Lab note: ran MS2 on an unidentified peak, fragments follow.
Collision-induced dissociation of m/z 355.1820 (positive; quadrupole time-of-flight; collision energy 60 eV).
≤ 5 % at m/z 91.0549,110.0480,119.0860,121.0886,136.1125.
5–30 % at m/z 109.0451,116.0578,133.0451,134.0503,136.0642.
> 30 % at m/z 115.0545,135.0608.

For [M+H]+ the neutral molecule weighs 355.1820 - 1.0073 = 354.1747.
Taking C21H23FN2O2 from the 51 candidates at 10 ppm (+1.0 ppm error, RDBE 11).
The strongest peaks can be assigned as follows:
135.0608 C9H8F+, loss of C12H16N2O2
133.0451 C9H6F+, loss of C12H18N2O2
121.0886 C8H11N+, loss of C13H13FNO2
119.0860 C9H11+, loss of C12H13FN2O2
115.0545 C9H7+, loss of C12H17FN2O2
109.0451 C7H6F+, loss of C14H18N2O2; fluorobenzyl
Substructures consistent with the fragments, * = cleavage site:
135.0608 *C1(c2ccc(F)cc2)CC1
133.0451 *C1(c2ccc(F)cc2)CC1
119.0860 *c1c(C)cc(C)cc1C
115.0545 *c1ccc(C2(*)CC2)cc1
Everything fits Cc1cc(C)c(NC(=O)CNC(=O)C2(c3ccc(F)cc3)CC2)c(C)c1, a C21H23FN2O2 molecule.
